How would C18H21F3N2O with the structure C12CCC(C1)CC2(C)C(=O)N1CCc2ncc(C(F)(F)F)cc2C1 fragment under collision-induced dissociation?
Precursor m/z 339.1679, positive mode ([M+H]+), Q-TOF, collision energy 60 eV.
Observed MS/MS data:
65.0390: 101 [C5H5+]
67.0546: 933 [C5H7+]
79.0546: 72 [C6H7+]
81.0704: 244 [C6H9+]
109.1019: 999 [C8H13+]
117.0582: 102
174.0528: 263 [C8H7F3N+]
186.0535: 74 [C9H7F3N+]
CCS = 179.3
